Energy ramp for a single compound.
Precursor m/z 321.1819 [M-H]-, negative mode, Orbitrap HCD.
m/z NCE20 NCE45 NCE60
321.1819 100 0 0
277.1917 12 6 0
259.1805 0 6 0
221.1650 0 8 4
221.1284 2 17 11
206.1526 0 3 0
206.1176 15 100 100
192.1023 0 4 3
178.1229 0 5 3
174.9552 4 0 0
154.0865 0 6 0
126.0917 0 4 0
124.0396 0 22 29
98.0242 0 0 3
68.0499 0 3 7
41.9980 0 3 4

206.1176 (C12H16NO2-) becomes the base peak at high energy, while 321.1819 (C17H25N2O4-) holds that role at low energy.
{"formula": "C17H26N2O4", "smiles": "CCCC(C(=O)O)N1C(=O)C2CC3CCCCC3N2C(=O)C1C", "name": "Perindoprilat Lactam A"}
